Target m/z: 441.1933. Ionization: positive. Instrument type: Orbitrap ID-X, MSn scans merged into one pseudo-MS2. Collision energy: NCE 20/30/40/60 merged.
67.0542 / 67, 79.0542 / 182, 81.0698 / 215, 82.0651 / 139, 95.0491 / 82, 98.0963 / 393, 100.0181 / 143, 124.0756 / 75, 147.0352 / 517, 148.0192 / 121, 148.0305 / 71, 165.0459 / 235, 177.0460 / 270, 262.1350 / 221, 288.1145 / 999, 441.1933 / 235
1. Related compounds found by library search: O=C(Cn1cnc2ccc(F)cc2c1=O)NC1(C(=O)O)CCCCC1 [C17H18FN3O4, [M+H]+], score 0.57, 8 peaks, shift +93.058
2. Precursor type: [M+H]+
3. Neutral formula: C23H25FN4O4
4. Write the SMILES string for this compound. COc1ccc(NC(=O)N2CCC(Cn3cnc4cc(F)ccc4c3=O)CC2)c(OC)c1
